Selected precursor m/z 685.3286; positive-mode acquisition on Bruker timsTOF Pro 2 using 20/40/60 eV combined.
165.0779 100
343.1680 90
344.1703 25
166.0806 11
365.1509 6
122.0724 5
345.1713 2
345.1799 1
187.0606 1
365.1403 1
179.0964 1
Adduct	[2M+H]+
Neutral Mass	342.1604
Formula	C17H19FN6O
Fragments	343.1680 C17H20FN6O+
Smiles	CCN(Cc1ccc(C#N)cc1F)C(=O)NCc1nnc2n1CCC2
